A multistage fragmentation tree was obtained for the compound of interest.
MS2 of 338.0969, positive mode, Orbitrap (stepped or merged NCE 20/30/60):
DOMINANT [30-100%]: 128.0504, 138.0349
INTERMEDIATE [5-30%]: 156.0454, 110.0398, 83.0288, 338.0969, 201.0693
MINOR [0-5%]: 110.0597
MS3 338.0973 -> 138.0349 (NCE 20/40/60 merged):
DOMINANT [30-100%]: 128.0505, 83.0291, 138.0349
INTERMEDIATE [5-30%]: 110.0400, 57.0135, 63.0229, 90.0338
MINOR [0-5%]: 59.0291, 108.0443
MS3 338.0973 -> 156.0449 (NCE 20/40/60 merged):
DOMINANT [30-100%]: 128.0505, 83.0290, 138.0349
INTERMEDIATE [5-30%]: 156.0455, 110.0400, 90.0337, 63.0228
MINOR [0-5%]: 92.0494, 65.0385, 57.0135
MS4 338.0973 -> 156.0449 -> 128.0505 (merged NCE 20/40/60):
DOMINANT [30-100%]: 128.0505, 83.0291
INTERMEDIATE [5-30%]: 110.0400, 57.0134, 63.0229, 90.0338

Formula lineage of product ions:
C15H17FN3O3S+ -(C8H12N2O2S)-> C7H5FNO+
1. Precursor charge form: [M+H]+
2. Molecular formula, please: C15H16FN3O3S
3. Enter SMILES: CN(C)S(=O)(=O)c1cccc(NC(=O)Cc2ccc(F)cn2)c1
